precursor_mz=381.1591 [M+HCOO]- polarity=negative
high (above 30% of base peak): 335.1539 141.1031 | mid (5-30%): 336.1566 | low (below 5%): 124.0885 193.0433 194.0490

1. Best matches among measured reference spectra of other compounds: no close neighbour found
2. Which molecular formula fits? C16H24N4O2S
3. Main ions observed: 335.1539 C16H23N4O2S-, 141.1031 C7H13N2O-, 124.0885 C6H10N3-
4. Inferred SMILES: O=C(N)CC1CCCN(C(=O)NC(C)c2csc(C3CC3)n2)C1
5. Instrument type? Bruker timsTOF Pro 2
6. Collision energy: 20/40/60 eV combined
7. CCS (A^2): 195.4
